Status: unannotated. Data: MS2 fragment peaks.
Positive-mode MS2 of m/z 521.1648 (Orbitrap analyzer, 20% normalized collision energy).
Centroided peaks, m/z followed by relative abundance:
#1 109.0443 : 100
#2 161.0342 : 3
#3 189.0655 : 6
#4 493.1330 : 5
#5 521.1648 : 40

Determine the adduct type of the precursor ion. [M+H]+
Predicted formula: C27H25FN4O4S
Connectivity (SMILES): CCOC(=O)c1ccc(-n2cc(Cc3cnc(OCC)nc3)c(=O)nc2SCc2ccc(F)cc2)cc1
